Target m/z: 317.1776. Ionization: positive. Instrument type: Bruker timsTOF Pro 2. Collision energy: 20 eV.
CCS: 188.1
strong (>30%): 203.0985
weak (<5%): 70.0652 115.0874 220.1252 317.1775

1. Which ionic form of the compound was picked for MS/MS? [M+H]+
2. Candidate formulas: C9H23ClF2N8 (+0.3 ppm), C17H21FN4O (+1.2 ppm), C17H29FS2 (+2.7 ppm); 26 CHNOPSFCl formulas within 10 ppm
3. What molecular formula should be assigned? C17H21FN4O
4. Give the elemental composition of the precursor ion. C17H22FN4O+
5. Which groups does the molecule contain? amide; secondary amine; benzene ring; pyrrolidine; pyrazole; aryl fluoride
6. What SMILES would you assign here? c1cc(C(C)NC(=O)C2CCCN2)cc(F)c1-n1cc(C)cn1
